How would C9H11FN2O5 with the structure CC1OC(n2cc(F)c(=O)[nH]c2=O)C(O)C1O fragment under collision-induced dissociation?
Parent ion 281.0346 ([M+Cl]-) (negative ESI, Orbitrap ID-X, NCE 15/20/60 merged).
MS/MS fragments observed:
245.057[100%] [C9H10FN2O5-]
202.052[2%] [C8H9FNO4-]
171.021[5%] [C9H3N2O2-]
129.010[9%] [C7HN2O-]
41.998[3%] [CNO-]
